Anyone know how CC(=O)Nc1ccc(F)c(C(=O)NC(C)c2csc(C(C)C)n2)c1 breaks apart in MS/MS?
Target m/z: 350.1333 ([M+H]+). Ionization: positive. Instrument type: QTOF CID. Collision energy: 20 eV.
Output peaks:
peak_list:
  154.0690: 100
  350.1336: 14
  197.0726: 5
